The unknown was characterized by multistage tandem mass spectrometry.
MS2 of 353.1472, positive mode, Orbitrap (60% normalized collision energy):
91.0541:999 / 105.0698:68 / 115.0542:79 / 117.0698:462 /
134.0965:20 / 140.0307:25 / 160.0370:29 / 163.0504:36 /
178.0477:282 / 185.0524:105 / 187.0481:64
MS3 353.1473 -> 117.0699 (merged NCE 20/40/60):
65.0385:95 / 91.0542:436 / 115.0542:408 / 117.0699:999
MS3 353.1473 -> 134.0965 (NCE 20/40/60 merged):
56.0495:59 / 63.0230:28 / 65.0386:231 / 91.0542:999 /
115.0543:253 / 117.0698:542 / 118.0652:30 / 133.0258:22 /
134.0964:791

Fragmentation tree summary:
C18H20F3N2O2+ -(C9H11F3N2O2)-> C9H9+
C18H20F3N2O2+ -(C9H8F3NO2)-> C9H12N+
ADDUCT: [M+H]+
FORMULA: C18H19F3N2O2
SMILES: COCC(Cc1ccccc1)NC(=O)Cc1cccc(C(F)(F)F)n1
